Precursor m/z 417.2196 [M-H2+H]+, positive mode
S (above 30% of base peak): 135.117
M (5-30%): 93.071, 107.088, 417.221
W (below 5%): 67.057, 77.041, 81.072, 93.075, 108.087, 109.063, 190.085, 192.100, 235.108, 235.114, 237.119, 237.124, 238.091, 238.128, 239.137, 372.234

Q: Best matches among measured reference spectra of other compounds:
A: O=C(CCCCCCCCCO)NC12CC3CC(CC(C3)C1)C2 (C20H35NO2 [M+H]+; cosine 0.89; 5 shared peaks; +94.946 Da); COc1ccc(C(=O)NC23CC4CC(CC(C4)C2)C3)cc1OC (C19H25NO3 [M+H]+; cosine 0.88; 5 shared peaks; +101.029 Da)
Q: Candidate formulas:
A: C18H35ClN6OS (-0.4 ppm), C23H34N2O3S (-2.5 ppm), C18H31F5N2O3 (+6.0 ppm); 91 CHNOPSFCl formulas within 10 ppm
Q: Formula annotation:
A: C23H34N2O3S
Q: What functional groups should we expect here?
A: amide, imide, thioether
Q: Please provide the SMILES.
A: CSCCC(C(=O)NC12CC3CC(CC(C3)C1)C2)N1C(=O)C2CCCCC2C1=O
Q: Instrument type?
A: Bruker timsTOF Pro 2
Q: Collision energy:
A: stepped 20/40/60 eV
